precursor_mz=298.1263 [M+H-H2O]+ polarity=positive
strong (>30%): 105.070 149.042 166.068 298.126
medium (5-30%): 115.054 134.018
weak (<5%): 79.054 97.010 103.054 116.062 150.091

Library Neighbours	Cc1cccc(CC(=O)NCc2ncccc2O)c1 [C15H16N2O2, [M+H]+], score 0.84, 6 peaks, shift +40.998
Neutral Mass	315.1293
Formula	C18H21NO2S
Fragments	166.068 C9H12NS+, 150.091 C9H12NO+, 149.042 C9H9S+, 134.018 C8H6S+, 116.062 C9H8+, 115.054 C9H7+, 105.070 C8H9+
Groups	amide; alcohol; benzene ring; thiophene
Name	N-[(4-hydroxy-4,5,6,7-tetrahydro-1-benzothiophen-4-yl)methyl]-2-(3-methylphenyl)acetamide
Smiles	Cc1cccc(CC(=O)NCC2(O)CCCc3sccc32)c1
Instrument	Orbitrap ID-X
Collision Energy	merged NCE 20/30/60
